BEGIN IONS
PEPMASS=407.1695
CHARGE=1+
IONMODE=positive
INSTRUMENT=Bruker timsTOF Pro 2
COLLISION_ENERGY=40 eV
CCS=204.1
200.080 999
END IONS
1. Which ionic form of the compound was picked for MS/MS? [M+Na]+
2. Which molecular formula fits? C20H24N4O4
3. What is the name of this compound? methyl 2-methyl-5-{[3-(2-oxoimidazolidin-1-yl)phenyl]carbamoyl}-4-propyl-1H-pyrrole-3-carboxylate
4. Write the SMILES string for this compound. CCCc1c(C(=O)Nc2cccc(N3CCNC3=O)c2)[nH]c(C)c1C(=O)OC
